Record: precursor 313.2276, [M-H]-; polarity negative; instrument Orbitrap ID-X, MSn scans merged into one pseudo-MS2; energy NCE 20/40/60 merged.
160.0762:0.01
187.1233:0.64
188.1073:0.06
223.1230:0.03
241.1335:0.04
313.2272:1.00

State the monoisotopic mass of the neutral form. 314.2358. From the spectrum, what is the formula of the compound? C20H30N2O. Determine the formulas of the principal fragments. 241.1335 C15H17N2O-, 223.1230 C15H15N2-, 187.1233 C12H15N2-. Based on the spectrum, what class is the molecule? N-arylamides. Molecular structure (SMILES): C1CCCc2c1nc1c(c2NC(=O)C(CCC)CCC)CCC1. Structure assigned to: N-{1H,2H,3H,5H,6H,7H,8H-CYCLOPENTA[B]QUINOLIN-9-YL}-2-PROPYLPENTANAMIDE.
